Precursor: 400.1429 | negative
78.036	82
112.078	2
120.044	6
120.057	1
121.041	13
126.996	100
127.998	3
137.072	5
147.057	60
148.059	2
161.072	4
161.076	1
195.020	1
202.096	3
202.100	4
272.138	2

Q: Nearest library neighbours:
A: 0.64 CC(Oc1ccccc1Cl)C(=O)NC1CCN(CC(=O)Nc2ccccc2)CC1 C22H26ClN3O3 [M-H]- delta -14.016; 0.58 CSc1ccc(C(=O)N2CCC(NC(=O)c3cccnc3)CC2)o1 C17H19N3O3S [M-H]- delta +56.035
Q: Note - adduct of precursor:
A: [M-H]-
Q: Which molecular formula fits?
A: C21H24ClN3O3
Q: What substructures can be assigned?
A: amide; benzene ring; pyridine; piperidine; aryl chloride
Q: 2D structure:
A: CC(C)(Oc1ccc(Cl)cc1)C(=O)N1CCC(NC(=O)c2ccncc2)CC1
Q: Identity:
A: N-{1-[2-(4-chlorophenoxy)-2-methylpropanoyl]piperidin-4-yl}pyridine-4-carboxamide
Q: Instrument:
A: Bruker timsTOF Pro 2
Q: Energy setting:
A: 60 eV
Q: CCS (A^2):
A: 204.0
